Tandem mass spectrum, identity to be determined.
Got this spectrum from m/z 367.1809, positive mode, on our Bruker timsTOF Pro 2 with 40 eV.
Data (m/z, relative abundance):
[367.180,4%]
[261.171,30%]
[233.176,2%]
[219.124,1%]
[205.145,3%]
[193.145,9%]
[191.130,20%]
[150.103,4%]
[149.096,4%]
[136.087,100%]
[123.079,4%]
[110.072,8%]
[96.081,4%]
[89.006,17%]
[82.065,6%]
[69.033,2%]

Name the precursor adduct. [M+H]+
Mass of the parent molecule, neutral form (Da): 366.1726
Parent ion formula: C17H27N4O3S+
Q: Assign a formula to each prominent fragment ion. 261.171 C14H21N4O+, 193.145 C10H17N4+, 191.130 C10H15N4+, 136.087 C7H10N3+, 89.006 C3H5OS+
Any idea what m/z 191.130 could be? C10H15N4+
m/z 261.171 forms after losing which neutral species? C3H6O2S
Empirical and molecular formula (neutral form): C17H26N4O3S
How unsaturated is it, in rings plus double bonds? 7
Which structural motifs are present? amide; sulfone; piperidine
SMILES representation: CC(C)(C(=O)N1CCC(c2nncn2C2CC2)CC1)S(=O)(=O)C1CC1
